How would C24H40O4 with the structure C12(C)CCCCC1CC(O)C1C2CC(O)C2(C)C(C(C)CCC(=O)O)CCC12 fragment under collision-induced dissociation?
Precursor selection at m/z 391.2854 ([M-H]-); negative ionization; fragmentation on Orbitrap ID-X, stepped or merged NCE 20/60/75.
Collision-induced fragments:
S (over 30%) at m/z 391.285 [C24H39O4-].
M (5 to 30%) at m/z 217.159 [C15H21O-]	219.174 [C15H23O-]	327.268 [C23H35O-]	345.279 [C23H37O2-].
W (up to 5%) at m/z 325.252 [C23H33O-]	329.284 [C23H37O-]	343.263 [C23H35O2-].
